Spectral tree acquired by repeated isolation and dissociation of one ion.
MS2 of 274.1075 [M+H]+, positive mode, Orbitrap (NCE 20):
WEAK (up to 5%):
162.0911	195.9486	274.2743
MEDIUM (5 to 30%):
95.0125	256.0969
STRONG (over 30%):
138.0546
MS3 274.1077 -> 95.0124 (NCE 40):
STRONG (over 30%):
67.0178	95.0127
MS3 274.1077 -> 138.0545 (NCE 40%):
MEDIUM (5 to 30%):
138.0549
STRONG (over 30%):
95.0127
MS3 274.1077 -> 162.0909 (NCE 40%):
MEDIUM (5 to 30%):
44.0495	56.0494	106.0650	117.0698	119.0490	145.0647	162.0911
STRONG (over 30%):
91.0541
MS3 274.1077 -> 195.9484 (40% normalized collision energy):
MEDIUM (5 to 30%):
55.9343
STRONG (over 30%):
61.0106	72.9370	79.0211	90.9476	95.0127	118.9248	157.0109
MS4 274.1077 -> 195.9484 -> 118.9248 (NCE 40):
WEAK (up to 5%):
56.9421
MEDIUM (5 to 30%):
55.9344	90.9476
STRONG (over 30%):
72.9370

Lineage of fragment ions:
C15H16NO4+ -(C10H13NO2)-> C5H3O2+
C15H16NO4+ -(C8H8O2)-> C7H8NO2+
C15H16NO4+ -(C5H4O3)-> C10H12NO+
Q: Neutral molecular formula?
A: C15H15NO4
Q: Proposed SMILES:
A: O=C(c1ccoc1)N1CCOc2ccccc2C1CO
